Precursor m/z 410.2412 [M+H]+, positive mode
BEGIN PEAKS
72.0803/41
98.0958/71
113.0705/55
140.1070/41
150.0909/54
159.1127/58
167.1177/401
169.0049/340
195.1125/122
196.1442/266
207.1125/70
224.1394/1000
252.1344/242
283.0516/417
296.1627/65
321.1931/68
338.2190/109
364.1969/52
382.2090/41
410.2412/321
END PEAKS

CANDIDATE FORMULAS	C20H35N5S2 (+1.3 ppm), C17H28FN9O2 (-2.6 ppm), C19H40ClN3S2 (-3.2 ppm), C19H31N5O5 (+3.4 ppm); 27 CHNOPSFCl formulas within 5 ppm
FORMULA	C19H31N5O5
GROUPS	amide, imide, tertiary amine, urea, carbamate, piperidine, piperazine
SMILES	CCCN1CCC2(CC1)NC(=O)N(CC(=O)N1CCN(C(=O)OCC)CC1)C2=O
INSTRUMENT	Orbitrap ID-X
COLLISION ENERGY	NCE 45
